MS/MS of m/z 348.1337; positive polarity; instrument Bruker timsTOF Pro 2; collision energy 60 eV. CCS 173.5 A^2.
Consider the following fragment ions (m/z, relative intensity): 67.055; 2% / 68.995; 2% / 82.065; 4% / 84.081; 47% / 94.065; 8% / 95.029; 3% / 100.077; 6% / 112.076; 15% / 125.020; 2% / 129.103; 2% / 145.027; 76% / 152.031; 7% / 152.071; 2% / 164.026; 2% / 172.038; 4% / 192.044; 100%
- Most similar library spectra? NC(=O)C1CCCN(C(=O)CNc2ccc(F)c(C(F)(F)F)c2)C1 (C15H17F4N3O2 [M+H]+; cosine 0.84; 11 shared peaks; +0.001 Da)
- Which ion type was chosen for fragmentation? [M+H]+
- Candidate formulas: C11H19FN7O3P (-2.0 ppm), C15H17F4N3O2 (+2.1 ppm), C17H27Cl2NS (+6.6 ppm); 77 CHNOPSFCl formulas within 10 ppm
- Which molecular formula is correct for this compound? C15H17F4N3O2
- Diagnostic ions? 84.081 = tetrahydropyridinium (piperidine type)
- Candidate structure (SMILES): NC(=O)C1CCCN(C(=O)CNc2cc(C(F)(F)F)ccc2F)C1
- So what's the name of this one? 1-(2-{[2-fluoro-5-(trifluoromethyl)phenyl]amino}acetyl)piperidine-3-carboxamide
